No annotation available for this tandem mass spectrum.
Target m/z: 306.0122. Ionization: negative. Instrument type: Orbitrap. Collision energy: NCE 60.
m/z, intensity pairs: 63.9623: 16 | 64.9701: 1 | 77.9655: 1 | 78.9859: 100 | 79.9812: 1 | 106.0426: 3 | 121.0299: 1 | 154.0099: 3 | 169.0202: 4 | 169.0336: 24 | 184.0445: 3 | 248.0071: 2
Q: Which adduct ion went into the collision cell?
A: [M-H]-
Q: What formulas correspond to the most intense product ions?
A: 169.0336 C8H9O2S-; 78.9859 CH3O2S-; 63.9623 O2S-
Q: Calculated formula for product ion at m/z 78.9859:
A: CH3O2S-
Q: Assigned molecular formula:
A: C10H13NO6S2
Q: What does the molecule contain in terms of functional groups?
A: carboxylic acid, sulfonamide, benzene ring
Q: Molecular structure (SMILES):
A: Cc1ccc(S(C)(=O)=O)cc1S(=O)(=O)NCC(=O)O
